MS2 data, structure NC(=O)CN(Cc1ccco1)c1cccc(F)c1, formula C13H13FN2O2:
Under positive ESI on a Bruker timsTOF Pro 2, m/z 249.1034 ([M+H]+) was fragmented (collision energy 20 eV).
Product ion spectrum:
Mass	norm. int.
148.056	999
205.078	958
231.094	623
193.078	284
162.071	278
186.072	188
204.081	181
177.082	108
249.103	73
81.034	43
124.056	41
Collision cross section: 151.6
